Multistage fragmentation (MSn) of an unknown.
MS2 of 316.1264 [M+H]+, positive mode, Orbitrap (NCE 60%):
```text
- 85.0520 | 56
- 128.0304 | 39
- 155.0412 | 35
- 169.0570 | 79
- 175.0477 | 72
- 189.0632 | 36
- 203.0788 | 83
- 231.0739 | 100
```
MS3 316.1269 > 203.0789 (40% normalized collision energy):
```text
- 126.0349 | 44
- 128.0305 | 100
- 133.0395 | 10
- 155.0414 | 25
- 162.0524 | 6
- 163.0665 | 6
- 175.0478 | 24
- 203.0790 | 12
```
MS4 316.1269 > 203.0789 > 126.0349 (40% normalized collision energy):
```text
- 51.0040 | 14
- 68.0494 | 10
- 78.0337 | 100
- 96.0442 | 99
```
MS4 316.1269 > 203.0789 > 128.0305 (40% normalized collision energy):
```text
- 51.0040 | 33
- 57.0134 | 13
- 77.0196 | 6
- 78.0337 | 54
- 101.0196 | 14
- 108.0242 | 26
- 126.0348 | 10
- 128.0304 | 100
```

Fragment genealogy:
C14H17F3N3O2+ -(C5H7NO2)-> C9H10F3N2+ -(C3H6FN)-> C6H4F2N+
Determine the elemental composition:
C14H16F3N3O2
What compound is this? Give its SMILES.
O=C(NC1CC1)C1CN(c2ncccc2C(F)(F)F)CCO1
